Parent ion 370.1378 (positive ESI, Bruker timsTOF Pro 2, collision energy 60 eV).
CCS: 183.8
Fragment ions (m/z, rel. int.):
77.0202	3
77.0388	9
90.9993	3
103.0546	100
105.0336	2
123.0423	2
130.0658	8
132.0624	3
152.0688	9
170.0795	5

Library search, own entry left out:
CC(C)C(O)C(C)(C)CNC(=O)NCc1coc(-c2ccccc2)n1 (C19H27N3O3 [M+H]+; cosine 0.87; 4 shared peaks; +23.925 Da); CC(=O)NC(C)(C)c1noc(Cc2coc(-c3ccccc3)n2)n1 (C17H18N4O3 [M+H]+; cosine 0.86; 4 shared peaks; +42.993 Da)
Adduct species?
[M+H]+
Formula:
C17H18F3N3O3
Do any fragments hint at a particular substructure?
77.0388 = phenyl
Canonical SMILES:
O=C(NCc1coc(-c2ccccc2)n1)N1CC(CO)C(C(F)(F)F)C1
